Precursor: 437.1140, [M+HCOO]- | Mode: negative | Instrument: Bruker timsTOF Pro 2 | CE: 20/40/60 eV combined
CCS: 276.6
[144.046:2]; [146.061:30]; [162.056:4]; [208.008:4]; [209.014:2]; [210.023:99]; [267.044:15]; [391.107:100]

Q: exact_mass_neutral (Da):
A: 392.1154
Q: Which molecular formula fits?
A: C17H20N4O5S
Q: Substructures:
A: lactam, alcohol, sulfonamide, benzene ring, pyrrolidine
Q: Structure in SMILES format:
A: O=C1NCCc2ccc(S(=O)(=O)N3CC(O)CC3c3nc(CC)no3)cc21
